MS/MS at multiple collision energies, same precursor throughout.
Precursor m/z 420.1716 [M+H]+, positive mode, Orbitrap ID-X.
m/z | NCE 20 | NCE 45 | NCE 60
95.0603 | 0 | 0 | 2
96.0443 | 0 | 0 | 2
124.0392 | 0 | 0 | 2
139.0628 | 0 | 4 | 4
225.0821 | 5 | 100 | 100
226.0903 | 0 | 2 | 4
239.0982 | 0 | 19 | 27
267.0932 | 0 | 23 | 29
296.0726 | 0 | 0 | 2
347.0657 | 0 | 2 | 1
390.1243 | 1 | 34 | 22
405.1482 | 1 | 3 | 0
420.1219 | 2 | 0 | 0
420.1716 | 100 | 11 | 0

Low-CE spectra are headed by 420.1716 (C24H23FN3O3+); high-CE spectra are headed by 225.0821 (C14H10FN2+).
- Product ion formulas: 390.1243 C22H17FN3O3+; 267.0932 C16H12FN2O+; 239.0982 C15H12FN2+; 225.0821 C14H10FN2+
- Formula: C24H22FN3O3
- Structure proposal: COc1ccc(OC)c(NC(=O)CCc2c(-c3ccc(F)cc3)nc3ccccn23)c1
